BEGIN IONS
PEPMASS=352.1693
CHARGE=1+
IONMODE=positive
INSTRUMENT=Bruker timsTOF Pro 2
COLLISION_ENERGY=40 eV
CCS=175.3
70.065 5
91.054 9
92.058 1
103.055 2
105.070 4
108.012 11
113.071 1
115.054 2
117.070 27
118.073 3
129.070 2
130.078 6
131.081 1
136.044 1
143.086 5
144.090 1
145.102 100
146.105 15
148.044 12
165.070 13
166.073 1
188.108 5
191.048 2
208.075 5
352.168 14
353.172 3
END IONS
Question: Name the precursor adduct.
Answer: [M+H]+
Question: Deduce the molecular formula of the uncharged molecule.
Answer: C17H25N3O3S
Question: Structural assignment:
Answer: c1cccc2c1CCCC2CNC(=O)NCC1CN(S(C)(=O)=O)C1
